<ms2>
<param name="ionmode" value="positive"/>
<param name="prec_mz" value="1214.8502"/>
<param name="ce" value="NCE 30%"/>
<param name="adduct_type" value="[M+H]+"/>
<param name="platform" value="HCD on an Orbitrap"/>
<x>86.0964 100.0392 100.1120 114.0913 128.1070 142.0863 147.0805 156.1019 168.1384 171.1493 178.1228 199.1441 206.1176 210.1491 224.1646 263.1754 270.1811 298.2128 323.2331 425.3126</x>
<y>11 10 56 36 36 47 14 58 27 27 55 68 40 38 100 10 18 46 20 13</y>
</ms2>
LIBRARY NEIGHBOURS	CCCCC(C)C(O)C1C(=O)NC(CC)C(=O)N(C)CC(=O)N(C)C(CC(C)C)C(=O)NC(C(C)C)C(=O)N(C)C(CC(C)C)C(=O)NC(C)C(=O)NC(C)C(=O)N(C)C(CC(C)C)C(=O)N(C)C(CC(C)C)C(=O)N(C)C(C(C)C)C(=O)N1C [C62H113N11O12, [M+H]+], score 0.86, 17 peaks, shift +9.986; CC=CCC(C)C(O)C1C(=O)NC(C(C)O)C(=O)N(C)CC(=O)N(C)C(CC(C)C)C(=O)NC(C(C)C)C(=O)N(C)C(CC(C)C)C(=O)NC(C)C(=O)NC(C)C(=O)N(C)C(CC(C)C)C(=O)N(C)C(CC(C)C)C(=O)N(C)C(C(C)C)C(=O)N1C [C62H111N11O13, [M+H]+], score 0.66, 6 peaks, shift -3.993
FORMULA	C63H111N11O12
PRECURSOR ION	C63H112N11O12+
DIAGNOSTIC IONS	86.0964 = leucine/isoleucine immonium
NAME	Voclosporin
SMILES	C=CC=CCC(C)C(O)C1C(=O)NC(CC)C(=O)N(C)CC(=O)N(C)C(CC(C)C)C(=O)NC(C(C)C)C(=O)N(C)C(CC(C)C)C(=O)NC(C)C(=O)NC(C)C(=O)N(C)C(CC(C)C)C(=O)N(C)C(CC(C)C)C(=O)N(C)C(C(C)C)C(=O)N1C
